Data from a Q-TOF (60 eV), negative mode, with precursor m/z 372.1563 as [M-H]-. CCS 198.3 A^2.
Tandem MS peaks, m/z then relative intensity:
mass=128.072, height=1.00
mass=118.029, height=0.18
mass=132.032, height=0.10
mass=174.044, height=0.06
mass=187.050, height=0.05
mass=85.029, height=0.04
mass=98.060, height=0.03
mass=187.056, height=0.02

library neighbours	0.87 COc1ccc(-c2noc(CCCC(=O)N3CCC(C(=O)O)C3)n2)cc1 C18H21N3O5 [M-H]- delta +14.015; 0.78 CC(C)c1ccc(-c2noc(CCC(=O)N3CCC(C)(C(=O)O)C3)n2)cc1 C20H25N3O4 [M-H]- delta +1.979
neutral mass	373.1638
formula	C19H23N3O5
fragments	174.044 C9H6N2O2-; 128.072 C6H10NO2-; 118.029 C7H4NO-
groups	carboxylic acid, amide, methoxy, benzene ring, pyrrolidine
smiles	COc1ccc(-c2noc(CCCC(=O)N3CCC(C)(C(=O)O)C3)n2)cc1
